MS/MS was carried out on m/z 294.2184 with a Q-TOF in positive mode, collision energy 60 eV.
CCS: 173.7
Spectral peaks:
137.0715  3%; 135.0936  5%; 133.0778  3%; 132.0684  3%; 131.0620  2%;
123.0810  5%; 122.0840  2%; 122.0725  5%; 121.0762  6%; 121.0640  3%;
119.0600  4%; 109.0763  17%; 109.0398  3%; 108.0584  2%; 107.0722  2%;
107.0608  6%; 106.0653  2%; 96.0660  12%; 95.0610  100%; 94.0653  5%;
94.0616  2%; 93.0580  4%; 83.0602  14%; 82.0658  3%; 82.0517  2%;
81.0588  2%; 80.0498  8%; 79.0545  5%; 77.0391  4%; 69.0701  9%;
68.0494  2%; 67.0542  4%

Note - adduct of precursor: [M+H]+
Molecular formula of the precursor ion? C16H28N3O2+
Molecular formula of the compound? C16H27N3O2
Groups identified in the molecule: secondary amine, pyrazole
Deduced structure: CC1CC(NC2CCCOC2c2cnn(C)c2)CC(C)O1
Annotated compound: 2,6-dimethyl-N-[(2R,3S)-2-(1-methyl-1H-pyrazol-4-yl)oxan-3-yl]oxan-4-amine
